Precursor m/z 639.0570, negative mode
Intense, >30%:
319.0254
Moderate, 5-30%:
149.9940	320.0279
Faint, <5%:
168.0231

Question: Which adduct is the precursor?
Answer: [2M-H]-
Question: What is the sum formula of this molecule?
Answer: C9H10F2N6OS2
Question: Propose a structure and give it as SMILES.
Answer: CNc1nc(CNC(=O)Nc2nnc(C(F)F)s2)cs1
Question: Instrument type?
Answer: Bruker timsTOF Pro 2
Question: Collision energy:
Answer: 20 eV
Question: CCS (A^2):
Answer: 214.6
